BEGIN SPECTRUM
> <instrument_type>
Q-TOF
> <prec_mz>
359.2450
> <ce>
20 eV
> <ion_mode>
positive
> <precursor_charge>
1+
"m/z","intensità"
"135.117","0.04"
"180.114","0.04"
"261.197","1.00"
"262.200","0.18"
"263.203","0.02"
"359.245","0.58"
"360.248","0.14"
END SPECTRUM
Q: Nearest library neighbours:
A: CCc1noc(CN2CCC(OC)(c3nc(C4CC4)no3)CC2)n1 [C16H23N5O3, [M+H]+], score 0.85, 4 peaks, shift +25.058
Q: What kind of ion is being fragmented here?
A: [M+H]+
Q: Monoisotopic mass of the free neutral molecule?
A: 358.2369
Q: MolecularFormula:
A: C20H30N4O2
Q: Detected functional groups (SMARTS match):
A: amide, tertiary amine, pyrrolidine
Q: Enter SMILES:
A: CCc1nc(C2CCCN2CC(=O)NC2C3CC4CC(C3)CC2C4)no1
Q: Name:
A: N-(adamantan-2-yl)-2-[2-(5-ethyl-1,2,4-oxadiazol-3-yl)pyrrolidin-1-yl]acetamide
